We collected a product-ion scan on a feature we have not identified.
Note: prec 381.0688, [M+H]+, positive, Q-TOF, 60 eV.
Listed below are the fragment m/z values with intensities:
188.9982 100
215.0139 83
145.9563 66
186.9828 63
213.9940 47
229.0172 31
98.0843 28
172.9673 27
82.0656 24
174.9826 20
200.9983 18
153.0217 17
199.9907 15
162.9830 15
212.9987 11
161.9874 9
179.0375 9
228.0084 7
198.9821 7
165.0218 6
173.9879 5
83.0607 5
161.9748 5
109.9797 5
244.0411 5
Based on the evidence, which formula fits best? C17H15Cl2FN4O
Annotation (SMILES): C1CN(c2ncc(Cl)cc2Cl)CCN1Cc1nc2cc(F)ccc2o1
